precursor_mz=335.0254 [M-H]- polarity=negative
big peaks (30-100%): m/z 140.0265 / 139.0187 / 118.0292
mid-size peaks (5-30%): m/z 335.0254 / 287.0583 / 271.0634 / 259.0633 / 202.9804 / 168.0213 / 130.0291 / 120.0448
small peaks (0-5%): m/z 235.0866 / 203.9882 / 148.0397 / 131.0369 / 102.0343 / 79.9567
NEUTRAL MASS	336.0335
FORMULA	C15H13ClN2O3S
FRAGMENTS	140.0265 C7H7ClN-; 130.0291 C8H4NO-; 118.0292 C7H4NO-
SMILES	c1(Cl)cc(C)ccc1NS(=O)(=O)Cc1noc2ccccc12
INSTRUMENT	Orbitrap ID-X
COLLISION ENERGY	NCE 30
